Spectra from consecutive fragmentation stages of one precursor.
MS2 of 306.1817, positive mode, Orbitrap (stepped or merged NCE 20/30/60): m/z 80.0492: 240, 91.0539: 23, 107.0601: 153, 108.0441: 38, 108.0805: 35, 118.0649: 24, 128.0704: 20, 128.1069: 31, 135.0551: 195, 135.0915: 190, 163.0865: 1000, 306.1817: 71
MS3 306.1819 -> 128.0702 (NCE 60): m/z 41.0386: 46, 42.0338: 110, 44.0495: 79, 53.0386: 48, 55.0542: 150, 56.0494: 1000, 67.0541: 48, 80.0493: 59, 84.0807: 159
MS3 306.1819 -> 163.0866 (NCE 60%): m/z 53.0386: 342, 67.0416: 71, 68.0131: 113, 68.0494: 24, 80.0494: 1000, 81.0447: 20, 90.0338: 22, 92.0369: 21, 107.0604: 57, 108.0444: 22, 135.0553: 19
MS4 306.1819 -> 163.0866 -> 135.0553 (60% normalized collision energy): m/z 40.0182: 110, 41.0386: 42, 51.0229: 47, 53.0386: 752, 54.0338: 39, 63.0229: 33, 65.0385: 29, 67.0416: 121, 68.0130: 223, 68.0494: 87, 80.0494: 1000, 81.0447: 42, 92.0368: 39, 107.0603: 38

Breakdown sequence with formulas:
C16H24N3O3+ -(C10H14N2O)-> C6H10NO2+
C16H24N3O3+ -(C7H13NO2)-> C9H11N2O+ -(C2H4)-> C7H7N2O+
Which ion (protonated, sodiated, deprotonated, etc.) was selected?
[M+H]+
Molecular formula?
C16H23N3O3
Q: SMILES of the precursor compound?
CCn1cc(C(=O)N2CCCCC2CC(=O)O)c(C2CC2)n1
